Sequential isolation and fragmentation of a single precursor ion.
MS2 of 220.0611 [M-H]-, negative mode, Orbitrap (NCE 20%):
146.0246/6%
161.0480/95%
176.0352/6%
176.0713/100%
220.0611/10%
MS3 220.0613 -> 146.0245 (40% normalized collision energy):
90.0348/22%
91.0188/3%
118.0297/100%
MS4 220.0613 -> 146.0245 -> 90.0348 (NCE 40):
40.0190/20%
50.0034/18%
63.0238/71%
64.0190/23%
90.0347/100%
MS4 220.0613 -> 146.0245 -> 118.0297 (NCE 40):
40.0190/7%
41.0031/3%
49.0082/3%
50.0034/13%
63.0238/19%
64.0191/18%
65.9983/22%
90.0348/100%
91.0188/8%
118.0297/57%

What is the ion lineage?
C11H10NO4- -(C3H6O2)-> C8H4NO2- -(C2O2)-> C6H4N-
C11H10NO4- -(C3H6O2)-> C8H4NO2- -(CO)-> C7H4NO-
Formula	C11H11NO4
Smiles	COc1cc(OC)c2[nH]c(C(=O)O)cc2c1
